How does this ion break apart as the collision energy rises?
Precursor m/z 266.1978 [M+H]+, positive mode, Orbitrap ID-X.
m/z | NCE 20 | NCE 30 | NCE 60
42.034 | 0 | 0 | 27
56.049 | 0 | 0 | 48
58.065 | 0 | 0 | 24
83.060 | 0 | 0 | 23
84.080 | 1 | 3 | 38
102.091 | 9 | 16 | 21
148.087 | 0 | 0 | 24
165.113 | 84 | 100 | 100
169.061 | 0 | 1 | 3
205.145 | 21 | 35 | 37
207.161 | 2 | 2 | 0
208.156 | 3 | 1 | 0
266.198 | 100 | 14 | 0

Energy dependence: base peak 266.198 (C13H24N5O+) at low CE -> 165.113 (C8H13N4+) at high CE.
fragments	205.145 C11H17N4+; 165.113 C8H13N4+; 148.087 C8H10N3+; 102.091 C5H12NO+; 84.080 C5H10N+; 58.065 C3H8N+; 56.049 C3H6N+; 42.034 C2H4N+
formula	C13H23N5O
smiles	n1nc(N2CC(C)N(CCO)C(C)C2)nc(C)c1C
